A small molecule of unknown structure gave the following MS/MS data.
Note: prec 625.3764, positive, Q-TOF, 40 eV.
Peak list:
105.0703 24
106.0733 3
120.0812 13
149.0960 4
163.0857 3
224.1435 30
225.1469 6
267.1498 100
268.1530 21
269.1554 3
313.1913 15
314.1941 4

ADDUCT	[2M+H]+
NEUTRAL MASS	312.1838
FORMULA	C19H24N2O2
SMILES	CCOCc1ccc(CNC(=O)NCc2ccc(C)cc2)cc1
